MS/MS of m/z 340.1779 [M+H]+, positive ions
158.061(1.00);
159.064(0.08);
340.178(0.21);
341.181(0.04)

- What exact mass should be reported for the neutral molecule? 339.1695
- Possible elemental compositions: C18H21N5O2 (+3.2 ppm), C10H22F5N5O2 (+3.7 ppm), C18H29NOS2 (+4.6 ppm), C13H21F4N5O (+7.1 ppm); 31 CHNOPSFCl formulas within 10 ppm
- Assigned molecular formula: C18H21N5O2
- Elemental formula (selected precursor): C18H22N5O2+
- Main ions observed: 158.061 C10H8NO+
- Suggested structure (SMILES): COCCn1nnc2c1CCN(C(=O)c1cn(C)c3ccccc13)C2
- Instrument: Bruker timsTOF Pro 2
- Energy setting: 20 eV
- Collision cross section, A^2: 184.6
